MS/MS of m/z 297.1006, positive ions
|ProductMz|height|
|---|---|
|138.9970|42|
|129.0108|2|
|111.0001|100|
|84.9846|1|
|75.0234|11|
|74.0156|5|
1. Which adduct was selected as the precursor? [M+H]+
2. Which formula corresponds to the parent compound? C14H17ClN2O3
3. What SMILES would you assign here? O=C(O)CN1CCCN(C(=O)c2ccc(Cl)cc2)CC1
4. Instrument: Bruker timsTOF Pro 2
5. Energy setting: 60 eV
6. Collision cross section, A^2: 167.8
